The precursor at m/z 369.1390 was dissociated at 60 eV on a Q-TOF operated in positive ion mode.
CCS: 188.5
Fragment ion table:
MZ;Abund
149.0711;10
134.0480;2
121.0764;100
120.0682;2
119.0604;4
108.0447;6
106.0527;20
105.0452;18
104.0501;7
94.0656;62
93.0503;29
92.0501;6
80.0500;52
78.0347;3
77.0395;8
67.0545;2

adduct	[M+H]+
formula	C19H20N4O2S
fragments	149.0711 C8H9N2O+, 121.0764 C7H9N2+, 106.0527 C6H6N2+, 105.0452 C6H5N2+, 77.0395 C6H5+
diagnostic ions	77.0395 = phenyl
groups	amide, benzene ring, pyrazole, thiazole
smiles	CCOc1ccccc1-c1csc(NC(=O)c2cn(C)nc2C2CC2)n1
